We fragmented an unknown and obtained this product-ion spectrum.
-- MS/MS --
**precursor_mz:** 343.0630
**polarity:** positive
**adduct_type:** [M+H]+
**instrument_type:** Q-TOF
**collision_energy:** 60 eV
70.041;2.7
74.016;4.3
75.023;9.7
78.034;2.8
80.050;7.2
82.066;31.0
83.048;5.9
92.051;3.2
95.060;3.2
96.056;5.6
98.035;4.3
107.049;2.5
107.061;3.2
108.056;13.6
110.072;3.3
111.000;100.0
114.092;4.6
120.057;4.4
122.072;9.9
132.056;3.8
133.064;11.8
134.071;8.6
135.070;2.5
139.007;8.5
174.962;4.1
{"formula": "C13H15ClN4O3S", "smiles": "[nH]1ncnc1C1CCC(CNS(=O)(=O)c2ccccc2Cl)O1"}
